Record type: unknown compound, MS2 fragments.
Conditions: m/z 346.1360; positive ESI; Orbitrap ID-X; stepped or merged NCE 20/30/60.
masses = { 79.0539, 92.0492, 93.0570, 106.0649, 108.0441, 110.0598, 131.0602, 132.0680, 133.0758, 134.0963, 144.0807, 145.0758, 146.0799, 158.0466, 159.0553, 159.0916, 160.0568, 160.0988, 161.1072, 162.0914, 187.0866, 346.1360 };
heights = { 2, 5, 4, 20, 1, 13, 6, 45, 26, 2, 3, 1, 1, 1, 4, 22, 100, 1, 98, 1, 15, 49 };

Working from [M+H]+: M = 346.1360 - 1.0073 = 345.1287 Da.
5 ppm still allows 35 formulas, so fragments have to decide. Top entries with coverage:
C18H17F2N3O2 -0.5 ppm, 99%
C15H18F3N3O3 -3.8 ppm, 99%
C11H14F3N9O +4.0 ppm, 100%
Fragment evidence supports C18H17F2N3O2 and C11H14F3N9O equally; accepted formula C18H17F2N3O2 at -0.5 ppm with RDBE 11.
Explaining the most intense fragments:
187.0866 C11H11N2O+, loss of C7H7F2NO
161.1072 C10H13N2+, loss of C8H5F2NO2
160.0568 C7H8F2NO+, loss of C11H10N2O
159.0916 C10H11N2+, loss of C8H7F2NO2
133.0758 C8H9N2+, loss of C10H9F2NO2
132.0680 C8H8N2+, loss of C10H10F2NO2
110.0598 C6H8NO+, loss of C12H10F2N2O
Fragment-to-structure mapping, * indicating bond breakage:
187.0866 *C(=O)Nc1cn(CC)c2ccccc12
161.1072 *Nc1cn(CC)c2ccccc12
160.0568 *Nc1ccc(OC(F)F)cc1
159.0916 *Nc1cn(CC)c2ccccc12
Assigned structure CCn1cc(NC(=O)Nc2ccc(OC(F)F)cc2)c2ccccc21; molecular formula C18H17F2N3O2.
